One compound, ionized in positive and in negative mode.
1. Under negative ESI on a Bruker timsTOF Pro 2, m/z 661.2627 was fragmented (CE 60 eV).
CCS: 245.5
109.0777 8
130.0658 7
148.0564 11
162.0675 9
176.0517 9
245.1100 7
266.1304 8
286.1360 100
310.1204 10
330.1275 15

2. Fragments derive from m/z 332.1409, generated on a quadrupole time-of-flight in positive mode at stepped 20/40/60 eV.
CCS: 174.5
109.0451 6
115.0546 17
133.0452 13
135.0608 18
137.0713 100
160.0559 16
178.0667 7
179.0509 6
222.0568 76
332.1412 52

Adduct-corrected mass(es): 331.1350 from 661.2627 as [2M-H]-; 331.1336 from 332.1409 as [M+H]+.
Question: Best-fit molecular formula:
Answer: C17H18FN3O3
Question: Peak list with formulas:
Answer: from the [2M-H]- precursor, 286.1360 C16H17FN3O-; 266.1304 C16H16N3O-; 176.0517 C10H7FNO-; 162.0675 C8H8N3O-; 148.0564 C9H7FN-
Question: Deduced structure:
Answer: c1cc(C(=O)O)c2c(c1F)CCN(C(=O)c1c(C)nn(C)c1C)C2
